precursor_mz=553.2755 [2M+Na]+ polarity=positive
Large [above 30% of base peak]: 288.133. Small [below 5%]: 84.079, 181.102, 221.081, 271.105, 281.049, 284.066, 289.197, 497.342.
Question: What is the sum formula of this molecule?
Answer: C13H19N3O3
Question: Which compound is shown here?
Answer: 2-(carbamoylamino)-N-[(2-methoxy-5-methylphenyl)methyl]-N-methylacetamide
Question: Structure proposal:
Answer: COc1ccc(C)cc1CN(C)C(=O)CNC(N)=O
Question: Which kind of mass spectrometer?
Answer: Bruker timsTOF Pro 2
Question: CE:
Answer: 20/40/60 eV combined
Question: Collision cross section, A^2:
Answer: 239.1
